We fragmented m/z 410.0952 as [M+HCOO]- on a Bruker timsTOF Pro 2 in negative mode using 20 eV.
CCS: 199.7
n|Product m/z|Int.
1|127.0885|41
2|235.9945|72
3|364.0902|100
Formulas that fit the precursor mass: C25H16ClN (-0.4 ppm), C17H20ClN3O2S (+1.4 ppm), C23H12FN3O (+1.5 ppm), C14H21ClF5NS (-9.2 ppm); 117 CHNOPSFCl formulas within 10 ppm
Neutral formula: C17H20ClN3O2S
Count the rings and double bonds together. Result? 9
Does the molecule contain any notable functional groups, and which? amide, urea, benzene ring, pyrrolidine, thiophene, aryl chloride
Enter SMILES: Cc1c(CNC(=O)N2CCC(CC(N)=O)C2)sc2ccc(Cl)cc12
